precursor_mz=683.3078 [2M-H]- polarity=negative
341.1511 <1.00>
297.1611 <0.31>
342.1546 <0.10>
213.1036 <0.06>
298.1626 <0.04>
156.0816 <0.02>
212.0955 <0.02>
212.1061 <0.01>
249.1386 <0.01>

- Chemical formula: C19H22N2O4
- Assigned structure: Cn1c(C(=O)N(CC(=O)O)C2CCOCC2)ccc1-c1ccccc1
- Instrument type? Bruker timsTOF Pro 2
- Energy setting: 40 eV
- Collision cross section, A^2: 264.7
